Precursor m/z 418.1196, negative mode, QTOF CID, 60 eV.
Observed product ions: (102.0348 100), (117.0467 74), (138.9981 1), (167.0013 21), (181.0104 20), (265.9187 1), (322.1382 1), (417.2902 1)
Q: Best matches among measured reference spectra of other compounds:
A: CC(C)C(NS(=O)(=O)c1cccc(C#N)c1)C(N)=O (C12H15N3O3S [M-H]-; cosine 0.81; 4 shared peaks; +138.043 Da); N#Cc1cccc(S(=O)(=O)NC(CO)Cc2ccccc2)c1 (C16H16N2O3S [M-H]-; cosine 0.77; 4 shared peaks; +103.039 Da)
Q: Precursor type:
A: [M+HCOO]-
Q: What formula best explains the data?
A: C17H19N5O3S
Q: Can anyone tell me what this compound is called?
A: 3-[1-(2-cyanobenzenesulfonyl)piperidin-3-yl]-1-methyl-1H-pyrazole-4-carboxamide
Q: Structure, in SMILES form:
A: Cn1cc(C(N)=O)c(C2CCCN(S(=O)(=O)c3ccccc3C#N)C2)n1
